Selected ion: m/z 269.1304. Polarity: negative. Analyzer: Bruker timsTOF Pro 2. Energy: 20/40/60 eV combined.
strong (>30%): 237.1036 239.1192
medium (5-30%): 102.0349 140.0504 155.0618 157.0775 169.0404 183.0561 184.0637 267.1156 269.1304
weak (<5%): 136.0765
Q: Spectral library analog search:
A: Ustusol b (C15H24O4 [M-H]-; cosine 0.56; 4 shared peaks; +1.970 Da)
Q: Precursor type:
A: [M-H]-
Q: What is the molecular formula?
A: C16H18N2O2
Q: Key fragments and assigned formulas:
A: 239.1192 C15H15N2O-, 237.1036 C15H13N2O-, 184.0637 C11H8N2O-, 157.0775 C10H9N2-, 102.0349 C7H4N-
Q: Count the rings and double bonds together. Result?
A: 9
Q: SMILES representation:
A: N#Cc1cccc(C2(NC(=O)CCC3CCO3)CC2)c1
